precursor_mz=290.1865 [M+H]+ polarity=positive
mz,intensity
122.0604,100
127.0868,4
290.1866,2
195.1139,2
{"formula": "C16H23N3O2", "smiles": "Cc1ccc(C(=O)N2CCC(NC(=O)C3CC3)CC2)n1C", "name": "N-[1-(1,5-dimethyl-1H-pyrrole-2-carbonyl)piperidin-4-yl]cyclopropanecarboxamide", "instrument": "Bruker timsTOF Pro 2", "collision_energy": "20 eV", "ccs": "168.7"}
